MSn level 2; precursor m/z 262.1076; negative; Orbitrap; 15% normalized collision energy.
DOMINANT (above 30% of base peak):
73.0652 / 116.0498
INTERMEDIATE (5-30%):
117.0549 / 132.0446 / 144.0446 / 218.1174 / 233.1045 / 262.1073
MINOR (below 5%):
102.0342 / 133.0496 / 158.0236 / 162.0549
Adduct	[M-H]-
Neutral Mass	263.1158
Precursor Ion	C14H16NO4-
Fragments	233.1045 C13H15NO3-; 218.1174 C13H16NO2-; 158.0236 C9H4NO2-; 144.0446 C9H6NO-; 132.0446 C8H6NO-; 116.0498 C8H6N-; 102.0342 C7H4N-; 73.0652 C4H9O-
Neutral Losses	CO2 (carbon dioxide) to 218.1174
Formula	C14H17NO4
Groups	carboxylic acid, carbamate, benzene ring
Smiles	CC(C)(C)OC(=O)N1Cc2ccccc2C1C(=O)O
